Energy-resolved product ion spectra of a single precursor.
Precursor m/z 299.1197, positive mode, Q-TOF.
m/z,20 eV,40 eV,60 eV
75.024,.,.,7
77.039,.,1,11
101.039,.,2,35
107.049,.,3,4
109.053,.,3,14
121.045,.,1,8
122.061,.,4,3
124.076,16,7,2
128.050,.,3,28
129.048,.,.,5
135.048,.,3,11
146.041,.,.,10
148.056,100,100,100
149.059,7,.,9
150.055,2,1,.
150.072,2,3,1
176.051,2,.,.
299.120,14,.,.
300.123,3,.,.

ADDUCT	[M+H]+
FRAGMENTS	148.056 C9H7FN+; 146.041 C9H5FN+; 135.048 C8H6FN+; 128.050 C9H6N+; 124.076 C7H10NO+; 109.053 C6H7NO+; 101.039 C8H5+
FORMULA	C17H15FN2O2
SMILES	Cc1ccc(NC(=O)Cc2c[nH]c3cc(F)ccc23)cc1O
